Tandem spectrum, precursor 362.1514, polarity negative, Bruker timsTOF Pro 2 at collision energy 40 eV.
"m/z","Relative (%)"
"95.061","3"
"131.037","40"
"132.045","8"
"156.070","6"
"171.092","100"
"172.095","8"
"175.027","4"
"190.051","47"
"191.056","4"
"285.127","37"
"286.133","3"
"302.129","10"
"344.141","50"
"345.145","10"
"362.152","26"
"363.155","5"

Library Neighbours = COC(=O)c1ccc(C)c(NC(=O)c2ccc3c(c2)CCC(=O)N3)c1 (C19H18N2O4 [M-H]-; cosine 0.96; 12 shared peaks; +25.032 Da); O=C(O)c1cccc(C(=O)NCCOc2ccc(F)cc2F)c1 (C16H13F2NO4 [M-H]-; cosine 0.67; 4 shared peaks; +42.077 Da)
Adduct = [M-H]-
Formula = C21H21N3O3
Rdbe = 13
Smiles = COC(=O)c1ccc(C)c(NC(=O)c2ccc(-n3nc(C)cc3C)cc2)c1
